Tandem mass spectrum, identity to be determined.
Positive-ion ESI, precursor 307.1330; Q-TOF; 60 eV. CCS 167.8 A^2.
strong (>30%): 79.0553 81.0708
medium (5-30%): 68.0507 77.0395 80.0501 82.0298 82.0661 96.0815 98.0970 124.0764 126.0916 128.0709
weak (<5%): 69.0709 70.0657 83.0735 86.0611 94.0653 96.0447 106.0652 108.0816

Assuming [M+H]+, subtracting the adduct gives 307.1330 - 1.0073 = 306.1257 Da for the neutral.
Mass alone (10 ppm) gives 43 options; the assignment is C12H22N2O5S, error +2.6 ppm, RDBE 3.
Candidate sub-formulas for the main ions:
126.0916 C7H12NO+, loss of C5H11NO4S
124.0764 C7H10NO+, loss of C5H13NO4S
98.0970 C6H12N+, loss of C6H11NO5S
96.0815 C6H10N+, loss of C6H13NO5S
82.0661 C5H8N+, loss of C7H15NO5S
82.0298 C4H4NO+, loss of C8H19NO4S
81.0708 C6H9+, loss of C6H14N2O5S
79.0553 C6H7+, loss of C6H16N2O5S
77.0395 C6H5+, loss of C6H18N2O5S
Fragments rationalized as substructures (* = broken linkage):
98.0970 *C1CCN(*)CC1C
96.0815 *C1CCN(*)CC1C
82.0298 *C(=O)NCC(*)C
What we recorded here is 1-[(2-methanesulfonylpropyl)carbamoyl]-3-methylpiperidine-4-carboxylic acid, with formula C12H22N2O5S and SMILES CC1CN(C(=O)NCC(C)S(C)(=O)=O)CCC1C(=O)O.
